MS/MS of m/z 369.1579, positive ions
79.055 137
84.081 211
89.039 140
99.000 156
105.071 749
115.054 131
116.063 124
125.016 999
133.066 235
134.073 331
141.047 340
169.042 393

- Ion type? [M+H]+
- Anyone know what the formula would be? C18H25ClN2O4
- What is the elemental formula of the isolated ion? C18H26ClN2O4+
- Major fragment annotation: 169.042 C9H10ClO+, 141.047 C8H10Cl+, 133.066 C9H9O+, 125.016 C7H6Cl+, 105.071 C8H9+, 99.000 C5H4Cl+, 89.039 C7H5+, 84.081 C5H10N+
- Groups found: carboxylic acid; amide; tertiary amine; benzene ring; piperidine; aryl chloride
- Structure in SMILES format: Cc1ccc(Cl)c(OC(C)C(=O)N2CCC(N(C)CC(=O)O)CC2)c1
- Which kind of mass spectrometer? Bruker timsTOF Pro 2
- Which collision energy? 60 eV
- Collision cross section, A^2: 182.8
